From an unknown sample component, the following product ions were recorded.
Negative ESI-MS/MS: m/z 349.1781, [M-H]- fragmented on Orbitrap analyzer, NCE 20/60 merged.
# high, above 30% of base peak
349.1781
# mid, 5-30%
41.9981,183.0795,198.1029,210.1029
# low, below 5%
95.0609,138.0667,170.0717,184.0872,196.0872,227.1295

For [M-H]- the neutral molecule weighs 349.1781 + 1.0073 = 350.1854.
Even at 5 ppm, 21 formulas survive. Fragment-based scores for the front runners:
C11H23F5N6O +0.1 ppm, 88%
C19H22N6O -0.4 ppm, 100%
C16H23FN6O2 -3.6 ppm, 100%
C18H26F4O2 -4.3 ppm, 66%
Result: C19H22N6O (-0.4 ppm, RDBE 12). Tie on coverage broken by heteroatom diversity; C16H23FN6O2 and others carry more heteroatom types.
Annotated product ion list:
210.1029 C13H12N3-, loss of C6H9N3O
198.1029 C12H12N3-, loss of C7H9N3O
183.0795 C11H9N3-, loss of C8H12N3O
41.9981 CNO-, loss of C18H21N5; cyanate
Bond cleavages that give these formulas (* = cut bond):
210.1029 *CCC(CC*)c1nc(-c2ccccc2)n[nH]1
What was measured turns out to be Cc1cc(C(=O)N2CCC(c3nc(-c4ccccc4)n[nH]3)CC2)nn1C, i.e. C19H22N6O.
